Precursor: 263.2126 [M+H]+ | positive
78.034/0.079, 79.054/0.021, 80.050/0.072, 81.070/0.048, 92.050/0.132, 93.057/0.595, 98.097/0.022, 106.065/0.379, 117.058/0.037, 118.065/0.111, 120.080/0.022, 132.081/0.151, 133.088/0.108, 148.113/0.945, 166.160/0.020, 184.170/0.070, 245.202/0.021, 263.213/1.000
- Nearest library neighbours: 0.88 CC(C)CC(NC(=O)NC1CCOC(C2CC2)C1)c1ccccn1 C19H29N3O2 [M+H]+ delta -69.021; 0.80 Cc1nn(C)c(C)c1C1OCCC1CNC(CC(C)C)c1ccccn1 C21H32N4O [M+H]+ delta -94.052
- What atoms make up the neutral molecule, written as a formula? C16H26N2O
- Propose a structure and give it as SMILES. CC(C)CC(NCC1CCCC1O)c1ccccn1
- MS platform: Bruker timsTOF Pro 2
- CE: 20/40/60 eV combined
- CCS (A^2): 165.9
